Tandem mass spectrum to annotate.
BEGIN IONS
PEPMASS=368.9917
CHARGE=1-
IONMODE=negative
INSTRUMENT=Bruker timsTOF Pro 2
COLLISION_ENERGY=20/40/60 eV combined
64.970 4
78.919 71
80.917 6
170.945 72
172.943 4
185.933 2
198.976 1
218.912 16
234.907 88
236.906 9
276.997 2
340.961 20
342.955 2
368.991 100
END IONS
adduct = [M-H]-
formula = C14H15BrN2O3S
smiles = CCOc1ccc(Br)cc1S(=O)(=O)NCc1ccncc1
